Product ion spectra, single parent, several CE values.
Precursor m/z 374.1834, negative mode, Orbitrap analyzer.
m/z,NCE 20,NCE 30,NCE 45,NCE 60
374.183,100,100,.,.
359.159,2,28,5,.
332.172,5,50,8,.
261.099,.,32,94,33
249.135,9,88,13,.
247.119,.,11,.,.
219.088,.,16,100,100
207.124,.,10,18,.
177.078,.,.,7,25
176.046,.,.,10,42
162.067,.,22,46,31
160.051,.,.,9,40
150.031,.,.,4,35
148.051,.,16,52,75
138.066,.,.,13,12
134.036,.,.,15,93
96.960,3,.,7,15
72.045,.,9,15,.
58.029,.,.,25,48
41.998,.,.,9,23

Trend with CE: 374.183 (C18H24N5O4-) dominant early, 219.088 (C10H11N4O2-) dominant late.
Q: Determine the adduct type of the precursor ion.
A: [M-H]-
Q: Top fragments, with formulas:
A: 359.159 C17H21N5O4-; 332.172 C16H22N5O3-; 261.099 C12H13N4O3-; 249.135 C12H17N4O2-; 247.119 C12H15N4O2-; 219.088 C10H11N4O2-; 207.124 C10H15N4O-; 176.046 C8H6N3O2-
Q: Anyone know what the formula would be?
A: C18H25N5O4
Q: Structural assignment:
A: N1CCC(C(=O)Nc2ccc(OC)nc2N2CCN(C(C)=O)CC2)CC1=O
